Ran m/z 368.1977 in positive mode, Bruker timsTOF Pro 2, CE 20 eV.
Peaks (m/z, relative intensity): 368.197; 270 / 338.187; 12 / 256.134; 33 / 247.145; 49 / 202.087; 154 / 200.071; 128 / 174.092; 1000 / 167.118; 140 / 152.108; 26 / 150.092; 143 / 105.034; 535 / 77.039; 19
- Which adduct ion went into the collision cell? [M+H]+
- Formula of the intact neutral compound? C21H25N3O3
- Annotation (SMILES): O=C(c1ccccc1)N1CCCC1c1nc(C2CCOC3(CCC3)C2)no1
